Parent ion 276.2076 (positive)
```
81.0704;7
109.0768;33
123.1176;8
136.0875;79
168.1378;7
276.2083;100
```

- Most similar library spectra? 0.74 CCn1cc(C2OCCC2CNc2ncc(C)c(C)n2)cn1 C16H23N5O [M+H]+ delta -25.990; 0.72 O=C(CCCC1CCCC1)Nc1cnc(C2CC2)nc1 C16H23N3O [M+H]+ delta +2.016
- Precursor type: [M+H-H2O]+
- Monoisotopic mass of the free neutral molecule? 293.2103
- Formulas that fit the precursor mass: C9H27N9S (-0.4 ppm), C16H27N3O2 (+1.9 ppm), C9H24FN9O (+7.2 ppm); 8 CHNOPSFCl formulas within 10 ppm
- MolecularFormula: C16H27N3O2
- Annotate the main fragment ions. 168.1378 C10H18NO+; 136.0875 C7H10N3+; 123.1176 C9H15+; 109.0768 C6H9N2+; 81.0704 C6H9+
- Equivalents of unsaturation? 5
- Give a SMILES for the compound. Cc1cc(C)n(CC(=O)NC(C)(CO)C2CCCCC2)n1
- Instrument: Bruker timsTOF Pro 2
- Collision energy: stepped 20/40/60 eV
- Collision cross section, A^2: 167.1
